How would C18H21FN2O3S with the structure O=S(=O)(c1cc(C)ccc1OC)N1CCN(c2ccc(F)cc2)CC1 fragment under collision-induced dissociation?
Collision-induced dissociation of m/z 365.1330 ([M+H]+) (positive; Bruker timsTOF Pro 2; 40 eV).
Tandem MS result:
	{138.072, 1000} C8H9FN+
	{180.106, 94}
CCS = 182.7
